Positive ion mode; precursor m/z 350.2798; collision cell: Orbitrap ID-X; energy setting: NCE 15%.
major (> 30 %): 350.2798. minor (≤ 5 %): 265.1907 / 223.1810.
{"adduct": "[M+H]+", "formula": "C20H35N3O2", "fragments": "265.1907 C15H25N2O2+", "smiles": "O=C(NCC1(N2CCCCC2)CCCCC1)N1C2CCC1CC(O)C2"}
